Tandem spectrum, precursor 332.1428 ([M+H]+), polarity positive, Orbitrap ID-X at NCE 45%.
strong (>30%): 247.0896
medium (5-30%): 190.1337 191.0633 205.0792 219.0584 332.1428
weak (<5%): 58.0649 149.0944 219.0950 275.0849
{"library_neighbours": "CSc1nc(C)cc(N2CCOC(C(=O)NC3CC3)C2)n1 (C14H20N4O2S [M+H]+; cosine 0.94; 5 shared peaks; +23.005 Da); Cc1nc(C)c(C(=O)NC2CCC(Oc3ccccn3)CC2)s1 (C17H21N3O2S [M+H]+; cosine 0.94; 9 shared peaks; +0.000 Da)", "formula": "C17H21N3O2S", "fragments": "275.0849 C14H15N2O2S+; 247.0896 C13H15N2OS+; 219.0584 C11H11N2OS+; 205.0792 C11H13N2S+; 191.0633 C10H11N2S+", "groups": "amide, benzene ring, morpholine, thiazole", "name": "N-cyclopropyl-4-(4-ethyl-1,3-benzothiazol-2-yl)morpholine-2-carboxamide", "smiles": "CCc1cccc2sc(N3CCOC(C(=O)NC4CC4)C3)nc12"}
